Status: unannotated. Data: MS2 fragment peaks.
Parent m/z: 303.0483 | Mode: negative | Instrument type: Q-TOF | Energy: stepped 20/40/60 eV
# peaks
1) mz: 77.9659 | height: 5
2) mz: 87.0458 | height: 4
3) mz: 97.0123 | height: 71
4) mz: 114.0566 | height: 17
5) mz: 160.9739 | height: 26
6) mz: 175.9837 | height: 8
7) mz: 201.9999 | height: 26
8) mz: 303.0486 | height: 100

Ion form [M-H]-; neutral M computed as 303.0483 + 1.0073 = 304.0556.
73 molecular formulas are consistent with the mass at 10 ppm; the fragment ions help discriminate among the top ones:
C9H10F2N6O2S +0.6 ppm, 100%
C10H14FN4O2PS -1.1 ppm, 100%
C11H16N2O4S2 +1.4 ppm, 100%
C7H12F3N4O4P +2.5 ppm, 100%
C8H14F2N2O6S +5.0 ppm, 100%
Tied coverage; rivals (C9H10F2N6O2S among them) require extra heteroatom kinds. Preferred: C11H16N2O4S2, +1.4 ppm, RDBE 5.
Reading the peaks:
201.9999 C7H8NO2S2-, loss of C4H7NO2
175.9837 C5H6NO2S2-, loss of C6H9NO2
160.9739 C5H5O2S2-, loss of C6H10N2O2
114.0566 C5H8NO2-, loss of C6H7NO2S2
97.0123 C5H5S-, loss of C6H10N2O4S
87.0458 C4H7O2-, loss of C7H8N2O2S2
77.9659 NO2S-, loss of C11H15NO2S
Which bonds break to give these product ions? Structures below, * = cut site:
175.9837 *N(*)S(=O)(=O)c1ccc(C)s1
160.9739 *S(=O)(=O)c1ccc(C)s1
97.0123 *c1ccc(C)s1
The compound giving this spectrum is 2-methoxy-N-{1-[(5-methylthiophen-2-yl)sulfonyl]azetidin-3-yl}acetamide, C11H16N2O4S2, SMILES COCC(=O)NC1CN(S(=O)(=O)c2ccc(C)s2)C1.
